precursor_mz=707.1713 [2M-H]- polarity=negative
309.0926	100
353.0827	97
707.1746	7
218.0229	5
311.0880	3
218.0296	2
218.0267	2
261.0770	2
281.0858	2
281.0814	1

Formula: C15H16ClFN4O3
Precursor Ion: C30H31Cl2F2N8O6-
Instrument: Bruker timsTOF Pro 2
Collision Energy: 20 eV
Ccs: 251.6
